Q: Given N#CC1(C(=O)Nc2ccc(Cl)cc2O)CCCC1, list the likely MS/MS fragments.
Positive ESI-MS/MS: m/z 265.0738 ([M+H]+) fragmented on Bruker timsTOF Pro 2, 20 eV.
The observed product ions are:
67.0549|60 <C5H7+>
94.0659|1000 <C6H8N+>
96.0797|24 <C6H10N+>
122.0609|64 <C7H8NO+>
143.0157|67
169.0165|26
210.0696|84 <C11H13ClNO+>
220.0538|24 <C12H11ClNO+>
222.0682|30 <C12H13ClNO+>
223.0288|27 <C10H8ClN2O2+>
237.0786|152 <C12H14ClN2O+>
265.0746|827 <C13H14ClN2O2+>
